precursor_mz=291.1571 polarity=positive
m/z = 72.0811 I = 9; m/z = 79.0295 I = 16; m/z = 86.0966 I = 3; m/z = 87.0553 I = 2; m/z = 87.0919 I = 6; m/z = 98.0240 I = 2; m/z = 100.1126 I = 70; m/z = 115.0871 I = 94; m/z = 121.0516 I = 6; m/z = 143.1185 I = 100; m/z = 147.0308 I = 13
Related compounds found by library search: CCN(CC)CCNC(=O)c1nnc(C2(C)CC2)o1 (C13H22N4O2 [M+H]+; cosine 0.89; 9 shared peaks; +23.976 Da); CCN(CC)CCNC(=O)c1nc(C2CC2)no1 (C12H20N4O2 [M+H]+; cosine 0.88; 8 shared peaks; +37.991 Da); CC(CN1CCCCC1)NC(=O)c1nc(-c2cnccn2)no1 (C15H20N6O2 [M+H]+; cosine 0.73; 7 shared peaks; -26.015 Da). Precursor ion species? [M+H]+. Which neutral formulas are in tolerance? C13H18N6O2 (+2.4 ppm), C12H23ClN4O2 (-3.9 ppm), C8H19ClN10 (+5.4 ppm); 21 CHNOPSFCl formulas within 10 ppm. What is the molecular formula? C13H18N6O2. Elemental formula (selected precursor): C13H19N6O2+. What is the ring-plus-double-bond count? 8. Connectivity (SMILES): CCN(CC)CCNC(=O)c1nc(-c2cnccn2)no1. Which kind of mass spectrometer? Bruker timsTOF Pro 2. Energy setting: 40 eV. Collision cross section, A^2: 172.8.
